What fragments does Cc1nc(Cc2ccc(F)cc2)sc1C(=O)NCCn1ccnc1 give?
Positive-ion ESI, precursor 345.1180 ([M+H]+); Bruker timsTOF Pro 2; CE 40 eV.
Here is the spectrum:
69.045 (2), 109.045 (29), 123.061 (7), 162.072 (7), 165.018 (6), 181.045 (3), 206.044 (45), 208.040 (3), 234.039 (100), 236.037 (5), 277.081 (79), 279.079 (5)
